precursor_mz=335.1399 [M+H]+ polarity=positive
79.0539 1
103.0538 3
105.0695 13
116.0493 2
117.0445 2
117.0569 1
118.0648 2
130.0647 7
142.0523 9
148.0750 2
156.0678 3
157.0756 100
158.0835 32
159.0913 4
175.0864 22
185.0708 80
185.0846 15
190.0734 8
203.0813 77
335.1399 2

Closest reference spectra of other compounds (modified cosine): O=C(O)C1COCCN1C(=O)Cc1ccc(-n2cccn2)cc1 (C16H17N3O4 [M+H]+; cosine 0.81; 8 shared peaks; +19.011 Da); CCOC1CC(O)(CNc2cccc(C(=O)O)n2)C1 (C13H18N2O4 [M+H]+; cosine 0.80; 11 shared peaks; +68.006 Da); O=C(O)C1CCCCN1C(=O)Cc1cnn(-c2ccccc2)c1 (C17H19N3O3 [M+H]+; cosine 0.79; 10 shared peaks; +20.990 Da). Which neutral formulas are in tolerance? C17H25ClF2S (-2.2 ppm), C20H18N2O3 (+2.6 ppm), C18H15FN6 (-4.8 ppm); 32 CHNOPSFCl formulas within 5 ppm. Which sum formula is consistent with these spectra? C20H18N2O3. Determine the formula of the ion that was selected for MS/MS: C20H19N2O3+. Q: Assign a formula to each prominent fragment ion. 203.0813 C11H11N2O2+; 185.0708 C11H9N2O+; 175.0864 C10H11N2O+; 158.0835 C10H10N2+; 157.0756 C10H9N2+. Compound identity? 2-(4-methylphenyl)-2-oxoethyl 2,3-dimethyl-6-quinoxalinecarboxylate. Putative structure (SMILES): Cc1ccc(C(=O)COC(=O)c2ccc3nc(C)c(C)nc3c2)cc1. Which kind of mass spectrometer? Orbitrap ID-X. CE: NCE 60.
